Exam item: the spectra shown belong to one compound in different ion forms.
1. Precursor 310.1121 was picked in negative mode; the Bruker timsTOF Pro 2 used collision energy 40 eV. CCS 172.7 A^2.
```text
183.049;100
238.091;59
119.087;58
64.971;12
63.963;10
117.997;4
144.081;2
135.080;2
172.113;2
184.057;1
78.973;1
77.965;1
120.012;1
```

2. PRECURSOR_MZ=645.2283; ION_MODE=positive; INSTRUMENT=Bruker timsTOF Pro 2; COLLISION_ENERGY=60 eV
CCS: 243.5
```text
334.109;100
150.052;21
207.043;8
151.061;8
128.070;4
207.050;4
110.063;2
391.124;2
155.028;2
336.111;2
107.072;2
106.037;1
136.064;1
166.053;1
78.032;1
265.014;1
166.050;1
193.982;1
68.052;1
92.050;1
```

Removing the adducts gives 311.1194 from 310.1121 as [M-H]-, 311.1195 from 645.2283 as [2M+Na]+.
FORMULA	C15H21NO4S
FRAGMENTS	from the [M-H]- precursor, 238.091 C12H16NO2S-; 183.049 C9H11O2S-; 119.087 C9H11-; 64.971 HO2S-; 63.963 O2S-
SMILES	c1c(C)cc(C)c(S(=O)(=O)N(CCC(=O)O)C2CC2)c1C
NAME	3-(N-cyclopropyl-2,4,6-trimethylbenzenesulfonamido)propanoic acid
